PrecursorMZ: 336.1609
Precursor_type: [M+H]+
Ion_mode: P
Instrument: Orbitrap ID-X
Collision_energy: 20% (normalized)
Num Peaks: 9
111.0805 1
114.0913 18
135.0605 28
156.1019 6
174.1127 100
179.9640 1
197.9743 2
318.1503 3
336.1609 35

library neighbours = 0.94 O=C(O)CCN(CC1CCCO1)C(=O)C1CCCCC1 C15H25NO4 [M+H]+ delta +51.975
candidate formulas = C18H22FNO4 (+1.0 ppm), C11H22FN7O2S (-1.0 ppm), C11H19F6N5 (-2.5 ppm), C12H26N5O2PS (-2.6 ppm), C8H23F2N7O3S (-4.5 ppm); 21 CHNOPSFCl formulas within 5 ppm
formula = C18H22FNO4
fragments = 318.1503 C18H21FNO3+; 174.1127 C8H16NO3+; 156.1019 C8H14NO2+; 135.0605 C9H8F+; 114.0913 C6H12NO+
neutral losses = H2O (water) to 318.1503
smiles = O=C(O)CCN(CC1CCCO1)C(=O)C1CCc2cc(F)ccc21
